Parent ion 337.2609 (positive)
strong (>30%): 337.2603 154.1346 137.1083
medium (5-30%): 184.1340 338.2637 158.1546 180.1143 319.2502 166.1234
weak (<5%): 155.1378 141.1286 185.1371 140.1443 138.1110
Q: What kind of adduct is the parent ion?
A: [M+H]+
Q: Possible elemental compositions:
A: C18H32N4O2 (+3.3 ppm), C11H29FN10O (+7.9 ppm), C23H32N2 (-8.7 ppm); 11 CHNOPSFCl formulas within 10 ppm
Q: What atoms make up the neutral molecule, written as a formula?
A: C18H32N4O2
Q: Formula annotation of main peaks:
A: 184.1340 C10H18NO2+; 154.1346 C8H16N3+; 137.1083 C8H13N2+
Q: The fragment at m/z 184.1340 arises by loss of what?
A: C8H15N3
Q: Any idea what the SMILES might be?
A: Cc1nn(C)c(C)c1CCNC(=O)N1CCCC1(CO)CC(C)C
Q: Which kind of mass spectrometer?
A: Bruker timsTOF Pro 2
Q: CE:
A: 20 eV
Q: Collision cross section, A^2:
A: 176.9
